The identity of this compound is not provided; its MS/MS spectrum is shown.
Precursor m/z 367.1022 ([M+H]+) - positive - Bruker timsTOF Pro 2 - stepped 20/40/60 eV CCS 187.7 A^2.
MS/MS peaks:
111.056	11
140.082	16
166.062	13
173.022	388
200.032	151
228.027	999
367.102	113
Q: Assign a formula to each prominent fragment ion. 228.027 C10H5F3NO2+; 200.032 C9H5F3NO+. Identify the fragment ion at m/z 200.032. C9H5F3NO+. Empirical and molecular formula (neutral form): C16H13F3N4O3. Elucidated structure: O=C(NCc1nnc(C2CC2)o1)c1cc2ccc(OC(F)(F)F)cc2[nH]1. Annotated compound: N-[(5-cyclopropyl-1,3,4-oxadiazol-2-yl)methyl]-6-(trifluoromethoxy)-1H-indole-2-carboxamide.
